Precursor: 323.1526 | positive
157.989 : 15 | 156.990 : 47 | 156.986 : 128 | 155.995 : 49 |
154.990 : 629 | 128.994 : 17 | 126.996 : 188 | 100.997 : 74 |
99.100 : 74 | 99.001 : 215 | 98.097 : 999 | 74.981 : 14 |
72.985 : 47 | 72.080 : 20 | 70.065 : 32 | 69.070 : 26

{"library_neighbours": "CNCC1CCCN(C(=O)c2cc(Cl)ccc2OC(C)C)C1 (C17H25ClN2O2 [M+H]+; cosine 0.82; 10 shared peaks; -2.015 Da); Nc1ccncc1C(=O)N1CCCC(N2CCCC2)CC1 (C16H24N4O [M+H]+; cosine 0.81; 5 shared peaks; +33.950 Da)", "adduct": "[M+H]+", "formula": "C17H23ClN2O2", "fragments": "154.990 C7H4ClO2+, 126.996 C6H4ClO+, 99.001 C5H4Cl+, 98.097 C6H12N+, 70.065 C4H8N+", "rdbe": "7", "smiles": "C1CN(C(=O)c2ccc(Cl)cc2O)CCCC1N1CCCC1", "instrument": "Bruker timsTOF Pro 2", "collision_energy": "60 eV", "ccs": "172.2"}
